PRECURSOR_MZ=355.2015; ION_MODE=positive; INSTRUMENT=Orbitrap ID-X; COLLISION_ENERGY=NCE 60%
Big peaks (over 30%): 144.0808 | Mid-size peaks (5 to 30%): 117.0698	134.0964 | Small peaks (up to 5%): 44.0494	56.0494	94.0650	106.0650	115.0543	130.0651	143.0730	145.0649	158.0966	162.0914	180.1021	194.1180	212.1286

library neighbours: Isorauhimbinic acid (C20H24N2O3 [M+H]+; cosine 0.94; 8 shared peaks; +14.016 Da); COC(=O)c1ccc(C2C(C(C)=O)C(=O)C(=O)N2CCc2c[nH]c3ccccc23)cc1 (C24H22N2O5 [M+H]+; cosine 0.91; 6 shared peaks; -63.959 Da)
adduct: [M+H]+
formula: C21H26N2O3
precursor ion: C21H27N2O3+
fragments: 144.0808 C10H10N+, 134.0964 C9H12N+, 117.0698 C9H9+
np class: Alkaloids / Tryptophan alkaloids
smiles: COC(=O)C1C(O)CCC2CN3CCc4c([nH]c5ccccc45)C3CC21
